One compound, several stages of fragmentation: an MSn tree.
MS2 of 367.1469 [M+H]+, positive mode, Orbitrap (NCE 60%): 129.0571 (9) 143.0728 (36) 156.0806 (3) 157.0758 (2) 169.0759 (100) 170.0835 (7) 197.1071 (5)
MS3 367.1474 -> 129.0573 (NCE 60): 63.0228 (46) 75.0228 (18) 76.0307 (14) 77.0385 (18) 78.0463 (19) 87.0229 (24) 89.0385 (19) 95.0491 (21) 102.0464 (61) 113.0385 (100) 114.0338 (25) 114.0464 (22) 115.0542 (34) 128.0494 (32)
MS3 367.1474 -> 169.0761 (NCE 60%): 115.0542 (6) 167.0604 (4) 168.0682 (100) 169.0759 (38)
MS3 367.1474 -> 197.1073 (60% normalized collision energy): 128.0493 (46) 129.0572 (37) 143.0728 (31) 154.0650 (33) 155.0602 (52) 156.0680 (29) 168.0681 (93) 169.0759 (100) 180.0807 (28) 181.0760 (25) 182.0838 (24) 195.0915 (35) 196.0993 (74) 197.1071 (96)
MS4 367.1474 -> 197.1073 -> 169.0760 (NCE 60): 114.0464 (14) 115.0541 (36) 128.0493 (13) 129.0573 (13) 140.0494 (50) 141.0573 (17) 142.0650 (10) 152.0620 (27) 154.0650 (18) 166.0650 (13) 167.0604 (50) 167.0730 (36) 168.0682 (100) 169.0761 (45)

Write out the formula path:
C21H23N2O2S+ -(C12H16NO2S)-> C9H7N+
C21H23N2O2S+ -(C10H14O2S)-> C11H9N2+
C21H23N2O2S+ -(C8H10O2S)-> C13H13N2+ -(C2H4)-> C11H9N2+
- Which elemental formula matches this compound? C21H22N2O2S
- Identify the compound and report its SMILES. Cc1ccc(S(=O)(=O)c2cnc3ccccc3c2N2CCCC2)cc1C
